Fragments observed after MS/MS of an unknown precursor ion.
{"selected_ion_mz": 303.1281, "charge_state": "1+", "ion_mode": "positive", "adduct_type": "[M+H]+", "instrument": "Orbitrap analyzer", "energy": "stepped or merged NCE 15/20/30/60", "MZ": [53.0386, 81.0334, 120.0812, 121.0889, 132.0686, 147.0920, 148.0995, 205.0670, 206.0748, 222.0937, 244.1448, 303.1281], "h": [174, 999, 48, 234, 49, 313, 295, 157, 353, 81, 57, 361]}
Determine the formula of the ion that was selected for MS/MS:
C15H19N4OS+
Give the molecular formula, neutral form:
C15H18N4OS
Ring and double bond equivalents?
9
Suggested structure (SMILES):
CN(C)c1ccc(C=NNC(=S)NCc2ccco2)cc1
